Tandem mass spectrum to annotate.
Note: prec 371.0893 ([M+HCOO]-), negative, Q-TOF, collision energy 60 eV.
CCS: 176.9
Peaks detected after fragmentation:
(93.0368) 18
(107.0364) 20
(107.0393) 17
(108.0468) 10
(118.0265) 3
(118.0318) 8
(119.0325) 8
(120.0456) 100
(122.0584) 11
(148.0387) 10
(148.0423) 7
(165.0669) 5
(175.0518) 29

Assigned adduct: [M+HCOO]-. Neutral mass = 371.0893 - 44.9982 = 326.0911 Da.
Got 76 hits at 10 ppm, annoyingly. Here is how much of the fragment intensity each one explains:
C10H14N8O3S +0.4 ppm, 100%
C13H10F4N6 +2.4 ppm, 100%
C15H16F2N2O2S +3.2 ppm, 100%
In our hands C15H16F2N2O2S and C13H10F4N6 covered the product ions equally; we went with C15H16F2N2O2S (+3.2 ppm, RDBE 8).
Interpreting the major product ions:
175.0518 C9H7N2O2-, loss of C7H10F2O2S
165.0669 C8H9N2O2-, loss of C8H8F2O2S
148.0387 C8H6NO2-, loss of C8H11F2NO2S
120.0456 C7H6NO-, loss of C9H11F2NO3S
Substructure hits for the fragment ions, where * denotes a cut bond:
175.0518 *CNC(=O)CNc1ccccc1O*
165.0669 *NC(=O)CNc1ccccc1O*
148.0387 *Oc1ccccc1NCC(*)=O
120.0456 *CNc1ccccc1O*
Annotation: O=C(CNc1ccccc1OC(F)F)NCCc1cccs1, C15H16F2N2O2S
